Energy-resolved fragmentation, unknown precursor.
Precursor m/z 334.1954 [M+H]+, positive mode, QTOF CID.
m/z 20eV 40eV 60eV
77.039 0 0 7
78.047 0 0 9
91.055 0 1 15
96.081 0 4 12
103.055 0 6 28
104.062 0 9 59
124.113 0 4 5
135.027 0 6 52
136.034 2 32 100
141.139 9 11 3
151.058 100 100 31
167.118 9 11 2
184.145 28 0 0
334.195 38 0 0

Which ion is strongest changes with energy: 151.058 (C9H11S+) at the low end, 136.034 (C8H8S+) at the high end.
Identify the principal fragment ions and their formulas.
184.145 C9H18N3O+; 167.118 C9H15N2O+; 151.058 C9H11S+; 141.139 C8H17N2+; 136.034 C8H8S+; 135.027 C8H7S+; 104.062 C8H8+; 103.055 C8H7+
Give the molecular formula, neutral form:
C18H27N3OS
SMILES:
CSc1ccc(C(C)NC(=O)N2CCC3CCN(C)CC32)cc1
